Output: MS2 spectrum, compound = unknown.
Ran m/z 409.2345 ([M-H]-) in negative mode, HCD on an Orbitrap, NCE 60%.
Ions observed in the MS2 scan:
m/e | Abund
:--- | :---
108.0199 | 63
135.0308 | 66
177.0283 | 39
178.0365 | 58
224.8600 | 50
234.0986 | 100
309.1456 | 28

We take [M-H]-, so the intact neutral weighs 409.2345 + 1.0073 = 410.2418 Da.
Only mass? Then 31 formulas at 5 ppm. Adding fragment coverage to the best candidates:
C17H31ClN10 -1.0 ppm, 73%
C22H38N2OS2 -1.9 ppm, 72%
C22H30N6O2 -3.0 ppm, 88%
Record: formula C22H30N6O2; mass accuracy -3.0 ppm; RDBE 11; chosen by fragment support.
Consistent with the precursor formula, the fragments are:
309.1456 C16H17N6O-, loss of C6H12O
234.0986 C10H12N5O2-, loss of C12H17N
178.0365 C6H4N5O2-, loss of C16H25N
177.0283 C6H3N5O2-, loss of C16H26N
135.0308 C5H3N4O-, loss of C17H26N2O
108.0199 C4H2N3O-, loss of C18H27N3O
Taken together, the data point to Vesatolimod (C22H30N6O2; CCCCOc1nc(N)c2c(n1)N(Cc1cccc(CN3CCCC3)c1)CC(=O)N2).
Likely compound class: Organoheterocyclic compounds > Pteridines and derivatives
